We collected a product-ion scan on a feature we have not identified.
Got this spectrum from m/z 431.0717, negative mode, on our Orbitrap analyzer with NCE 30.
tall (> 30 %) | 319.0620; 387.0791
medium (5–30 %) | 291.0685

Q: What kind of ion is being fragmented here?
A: [M-H]-
Q: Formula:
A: C23H14ClFN4O2
Q: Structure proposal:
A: O=C(Cn1c(=O)n2nc(-c3cccc(F)c3)nc2c2ccccc21)c1cccc(Cl)c1
